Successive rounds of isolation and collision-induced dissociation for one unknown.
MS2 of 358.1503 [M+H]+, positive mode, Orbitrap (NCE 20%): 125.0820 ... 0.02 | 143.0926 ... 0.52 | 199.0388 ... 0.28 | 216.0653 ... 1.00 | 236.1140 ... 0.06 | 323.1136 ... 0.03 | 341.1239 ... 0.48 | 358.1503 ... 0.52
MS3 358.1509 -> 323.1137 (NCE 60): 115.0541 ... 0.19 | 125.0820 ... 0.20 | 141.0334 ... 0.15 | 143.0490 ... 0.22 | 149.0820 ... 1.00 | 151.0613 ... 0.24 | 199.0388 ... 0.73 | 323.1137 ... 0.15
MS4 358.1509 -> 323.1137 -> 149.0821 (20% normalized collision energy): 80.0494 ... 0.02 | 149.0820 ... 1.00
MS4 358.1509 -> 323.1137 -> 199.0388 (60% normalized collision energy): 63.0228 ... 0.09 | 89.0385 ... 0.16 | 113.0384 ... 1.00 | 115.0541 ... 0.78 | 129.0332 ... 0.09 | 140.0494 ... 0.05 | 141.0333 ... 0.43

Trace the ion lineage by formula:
C17H20N5O4+ -(H5NO)-> C17H15N4O3+ -(C10H6O3)-> C7H9N4+
C17H20N5O4+ -(H5NO)-> C17H15N4O3+ -(C5H8N4)-> C12H7O3+
Formula: C17H19N5O4
Smiles: c1cc(C2C(C(N)=O)=C(C)Nc3nc(CCCO)nn32)cc2c1OCO2
